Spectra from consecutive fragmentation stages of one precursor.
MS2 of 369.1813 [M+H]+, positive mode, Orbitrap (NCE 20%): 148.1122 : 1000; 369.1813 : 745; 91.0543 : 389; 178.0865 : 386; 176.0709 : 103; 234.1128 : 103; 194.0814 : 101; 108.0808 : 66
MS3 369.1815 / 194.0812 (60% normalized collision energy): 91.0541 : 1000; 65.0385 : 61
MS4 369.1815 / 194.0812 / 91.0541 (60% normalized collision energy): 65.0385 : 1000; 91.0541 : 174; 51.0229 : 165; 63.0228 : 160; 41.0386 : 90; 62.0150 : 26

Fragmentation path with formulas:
C21H25N2O4+, minus C11H13NO gives C10H12NO3+, minus C3H5NO3 gives C7H7+
From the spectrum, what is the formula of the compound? C21H24N2O4. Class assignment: Ethers. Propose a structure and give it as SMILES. CC1(C)OC(C(=O)NCc2ccccc2)C(C(=O)NCc2ccccc2)O1.
